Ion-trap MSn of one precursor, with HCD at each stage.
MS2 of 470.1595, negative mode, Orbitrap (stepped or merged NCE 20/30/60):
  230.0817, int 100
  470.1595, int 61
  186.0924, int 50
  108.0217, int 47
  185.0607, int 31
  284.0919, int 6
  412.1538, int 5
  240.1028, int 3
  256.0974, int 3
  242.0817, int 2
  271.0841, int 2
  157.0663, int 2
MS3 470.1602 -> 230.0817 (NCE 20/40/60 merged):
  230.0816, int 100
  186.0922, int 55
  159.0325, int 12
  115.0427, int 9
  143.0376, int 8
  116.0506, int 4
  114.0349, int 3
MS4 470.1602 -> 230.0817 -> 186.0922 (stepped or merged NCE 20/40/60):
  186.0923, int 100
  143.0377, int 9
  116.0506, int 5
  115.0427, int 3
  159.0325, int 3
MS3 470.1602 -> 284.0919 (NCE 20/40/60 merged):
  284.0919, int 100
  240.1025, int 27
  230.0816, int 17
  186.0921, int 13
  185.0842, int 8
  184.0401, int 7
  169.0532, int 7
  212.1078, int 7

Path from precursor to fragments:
C28H24NO6- -(C15H12O3)-> C13H12NO3- -(CO2)-> C12H12NO-
C28H24NO6- -(C12H10O2)-> C16H14NO4-
Q: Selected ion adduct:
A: [M-H]-
Q: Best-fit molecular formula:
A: C28H25NO6
Q: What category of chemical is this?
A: Benzene and substituted derivatives / Diphenylethers
Q: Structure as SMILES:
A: CC(C)C(=O)c1cn(CC(=O)COc2ccc(Oc3ccccc3)cc2)c2ccc(C(=O)O)cc12
